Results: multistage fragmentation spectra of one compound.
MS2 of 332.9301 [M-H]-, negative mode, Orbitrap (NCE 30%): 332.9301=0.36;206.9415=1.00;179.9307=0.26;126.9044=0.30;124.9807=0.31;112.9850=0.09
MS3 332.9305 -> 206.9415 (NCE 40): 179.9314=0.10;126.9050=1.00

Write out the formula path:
C8H6IN4OS- -(C4H2N2OS)-> C4H4IN2-
formula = C8H7IN4OS
smiles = Cn1ncc(I)c1C(=O)Nc1nccs1
